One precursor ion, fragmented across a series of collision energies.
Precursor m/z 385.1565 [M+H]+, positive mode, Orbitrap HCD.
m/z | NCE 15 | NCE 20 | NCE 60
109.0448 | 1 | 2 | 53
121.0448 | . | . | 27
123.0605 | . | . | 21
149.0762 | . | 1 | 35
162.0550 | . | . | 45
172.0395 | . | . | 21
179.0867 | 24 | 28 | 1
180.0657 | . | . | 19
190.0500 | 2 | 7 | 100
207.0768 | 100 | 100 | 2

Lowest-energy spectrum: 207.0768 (C10H11N2O3+) on top. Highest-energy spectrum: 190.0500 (C10H8NO3+) on top.
1. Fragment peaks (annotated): 207.0768 C10H11N2O3+; 190.0500 C10H8NO3+; 179.0867 C11H12FO+; 172.0395 C10H6NO2+; 162.0550 C9H8NO2+; 149.0762 C10H10F+; 123.0605 C8H8F+; 121.0448 C8H6F+
2. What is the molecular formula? C21H21FN2O4
3. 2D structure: CC1Oc2c(cccc2C(=O)NC2(c3ccc(F)cc3)CCOCC2)NC1=O
